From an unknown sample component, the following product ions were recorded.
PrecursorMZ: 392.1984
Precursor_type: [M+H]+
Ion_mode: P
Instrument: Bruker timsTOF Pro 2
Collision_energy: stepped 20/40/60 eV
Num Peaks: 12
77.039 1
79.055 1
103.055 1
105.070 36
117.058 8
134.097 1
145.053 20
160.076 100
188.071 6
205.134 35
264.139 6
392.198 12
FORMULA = C23H25N3O3
NAME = 2-(5-methoxy-1H-indol-3-yl)-N-{1-[(4-methylphenyl)methyl]-2-oxopyrrolidin-3-yl}acetamide
SMILES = COc1ccc2[nH]cc(CC(=O)NC3CCN(Cc4ccc(C)cc4)C3=O)c2c1
